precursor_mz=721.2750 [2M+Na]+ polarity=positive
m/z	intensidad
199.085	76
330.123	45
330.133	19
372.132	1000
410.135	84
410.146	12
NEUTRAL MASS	349.1426
FORMULA	C20H19N3O3
PRECURSOR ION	C40H38N6NaO6+
FRAGMENTS	372.132 C20H19N3NaO3+, 330.123 C20H16N3O2+, 199.085 C10H12N2NaO+
SMILES	COc1ccc2cc(C(=O)N3CCc4ccccc4C3C(N)=O)[nH]c2c1
INSTRUMENT	Bruker timsTOF Pro 2
COLLISION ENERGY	20/40/60 eV combined
CCS	266.4
